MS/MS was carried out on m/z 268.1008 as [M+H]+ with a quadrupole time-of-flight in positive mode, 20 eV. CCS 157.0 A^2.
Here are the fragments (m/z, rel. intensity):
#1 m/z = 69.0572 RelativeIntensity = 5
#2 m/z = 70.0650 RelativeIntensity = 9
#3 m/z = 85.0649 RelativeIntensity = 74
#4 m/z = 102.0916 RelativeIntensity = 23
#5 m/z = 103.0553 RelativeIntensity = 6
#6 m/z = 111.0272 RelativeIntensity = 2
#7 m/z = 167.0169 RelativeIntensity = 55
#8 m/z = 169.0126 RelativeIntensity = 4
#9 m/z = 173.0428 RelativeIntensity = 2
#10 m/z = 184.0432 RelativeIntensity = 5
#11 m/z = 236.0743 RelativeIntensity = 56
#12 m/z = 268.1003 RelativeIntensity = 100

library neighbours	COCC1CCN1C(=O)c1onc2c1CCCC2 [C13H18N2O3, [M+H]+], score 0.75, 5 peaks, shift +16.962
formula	C13H17NO3S
precursor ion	C13H18NO3S+
fragments	236.0743 C12H14NO2S+; 167.0169 C8H7O2S+; 102.0916 C5H12NO+; 85.0649 C5H9O+; 70.0650 C4H8N+
rdbe	6
smiles	COC1CC(NC2CS(=O)(=O)c3ccccc32)C1
